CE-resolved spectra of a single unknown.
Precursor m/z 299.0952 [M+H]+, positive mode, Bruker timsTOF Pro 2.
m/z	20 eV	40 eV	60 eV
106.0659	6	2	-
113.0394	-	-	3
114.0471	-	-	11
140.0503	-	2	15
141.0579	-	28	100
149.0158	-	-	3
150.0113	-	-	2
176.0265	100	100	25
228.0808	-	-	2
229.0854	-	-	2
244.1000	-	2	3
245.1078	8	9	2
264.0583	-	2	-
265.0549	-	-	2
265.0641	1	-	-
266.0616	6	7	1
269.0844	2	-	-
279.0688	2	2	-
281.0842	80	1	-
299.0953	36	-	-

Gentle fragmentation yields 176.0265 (C10H7ClN+) as the main ion, while stronger fragmentation makes 141.0579 (C10H7N+) the main ion.
FRAGMENTS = 281.0842 C17H14ClN2+; 176.0265 C10H7ClN+; 141.0579 C10H7N+; 140.0503 C10H6N+
FORMULA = C17H15ClN2O
SMILES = OCc1cccc(NCc2cc(Cl)cc3cccnc23)c1
